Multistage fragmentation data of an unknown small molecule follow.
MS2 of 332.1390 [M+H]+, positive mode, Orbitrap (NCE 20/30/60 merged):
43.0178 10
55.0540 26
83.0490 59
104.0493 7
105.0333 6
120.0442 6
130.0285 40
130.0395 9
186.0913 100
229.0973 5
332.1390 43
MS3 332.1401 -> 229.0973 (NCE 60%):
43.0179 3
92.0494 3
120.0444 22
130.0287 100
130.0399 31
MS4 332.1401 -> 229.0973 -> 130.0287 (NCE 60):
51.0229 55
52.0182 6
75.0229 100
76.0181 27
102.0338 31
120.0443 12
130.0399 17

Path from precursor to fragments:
C20H18N3O2+ -(C7H5N)-> C13H13N2O2+ -(C5H9NO)-> C8H4NO+
{"formula": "C20H17N3O2", "smiles": "Cc1oc(-c2ccccc2)nc1CCNC(=O)c1cccc(C#N)c1"}
